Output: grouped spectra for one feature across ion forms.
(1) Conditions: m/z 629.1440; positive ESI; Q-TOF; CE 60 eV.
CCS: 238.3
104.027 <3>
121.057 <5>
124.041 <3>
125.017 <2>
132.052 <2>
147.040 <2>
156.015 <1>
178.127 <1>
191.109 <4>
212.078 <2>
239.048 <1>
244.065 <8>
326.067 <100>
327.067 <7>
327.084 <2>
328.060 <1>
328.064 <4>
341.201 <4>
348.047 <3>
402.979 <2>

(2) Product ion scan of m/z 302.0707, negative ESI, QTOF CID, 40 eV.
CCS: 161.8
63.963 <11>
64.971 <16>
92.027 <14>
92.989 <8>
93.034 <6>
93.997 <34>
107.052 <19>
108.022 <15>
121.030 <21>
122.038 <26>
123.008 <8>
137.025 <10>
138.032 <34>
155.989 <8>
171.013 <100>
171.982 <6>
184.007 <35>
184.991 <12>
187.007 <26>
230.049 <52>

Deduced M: 303.0774 from 629.1440 as [2M+Na]+; 303.0780 from 302.0707 as [M-H]-.
{"formula": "C12H17NO6S", "fragments": "from the [M-H]- precursor, 230.049 C9H12NO4S-; 184.007 C7H6NO3S-; 171.013 C7H7O3S-; 122.038 C7H6O2-; 93.997 CH4NO2S-", "smiles": "COc1cccc(S(=O)(=O)N(C)CCC(=O)O)c1OC"}
